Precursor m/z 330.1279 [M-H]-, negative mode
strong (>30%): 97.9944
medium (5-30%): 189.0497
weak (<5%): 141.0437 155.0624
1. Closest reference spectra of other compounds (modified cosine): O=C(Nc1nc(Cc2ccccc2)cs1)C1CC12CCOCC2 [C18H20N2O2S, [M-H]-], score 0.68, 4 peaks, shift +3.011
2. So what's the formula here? C17H21N3O2S
3. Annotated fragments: 189.0497 C10H9N2S-, 97.9944 C3H2N2S-
4. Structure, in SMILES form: c1ccccc1Cc1csc(NC(=O)NC2CCC(O)CC2)n1
5. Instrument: Bruker timsTOF Pro 2
6. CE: 40 eV
7. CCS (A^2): 201.7
